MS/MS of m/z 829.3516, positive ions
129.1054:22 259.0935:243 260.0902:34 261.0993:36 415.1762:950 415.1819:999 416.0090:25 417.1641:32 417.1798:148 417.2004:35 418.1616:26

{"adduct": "[2M+H]+", "neutral_mass": "414.1726", "formula": "C21H26N4O3S", "name": "3-methyl-1-{2-[2-(morpholin-4-yl)-4-phenyl-1,3-thiazol-5-yl]acetyl}pyrrolidine-3-carboxamide", "smiles": "CC1(C(N)=O)CCN(C(=O)Cc2sc(N3CCOCC3)nc2-c2ccccc2)C1", "instrument": "Bruker timsTOF Pro 2", "collision_energy": "60 eV", "ccs": "283.2"}
